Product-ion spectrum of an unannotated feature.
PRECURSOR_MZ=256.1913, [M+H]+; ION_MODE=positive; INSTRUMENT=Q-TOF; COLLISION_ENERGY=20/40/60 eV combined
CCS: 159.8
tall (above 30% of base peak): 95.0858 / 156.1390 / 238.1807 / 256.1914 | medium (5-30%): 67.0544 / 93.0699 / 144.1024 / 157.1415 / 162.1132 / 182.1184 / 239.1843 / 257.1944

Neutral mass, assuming [M+H]+: 256.1913 - 1.0073 = 255.1840 Da.
10 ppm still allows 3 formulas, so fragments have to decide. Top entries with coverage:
C14H25NO3 +2.3 ppm, 87%
C12H22FN5 -7.4 ppm, 29%
C7H22FN7O2 +8.3 ppm, 3%
m/z 156.1390: C9H18NO+ (C14H25NO3); unassigned (C12H22FN5).
Since C14H25NO3 explains more fragment intensity than any rival, it was chosen (+2.3 ppm, RDBE 3).
Peak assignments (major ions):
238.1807 C14H24NO2+, loss of water (H2O)
182.1184 C10H16NO2+, loss of C4H10O
162.1132 C7H16NO3+, loss of C7H10
156.1390 C9H18NO+, loss of C5H8O2
144.1024 C7H14NO2+, loss of C7H12O
95.0858 C7H11+, loss of C7H15NO3
67.0544 C5H7+, loss of C9H19NO3
Likely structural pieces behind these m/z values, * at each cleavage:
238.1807 *C(CC)CC(=O)N1CCOC2(CCCCC2)C1
182.1184 *C(=O)N1CCOC2(CCCCC2)C1
162.1132 *OCCN(*)C(=O)CC(O)CC
156.1390 *N1CCOC2(CCCCC2)C1
Record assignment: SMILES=O=C(CC(O)CC)N1CCOC2(CCCCC2)C1; formula=C14H25NO3
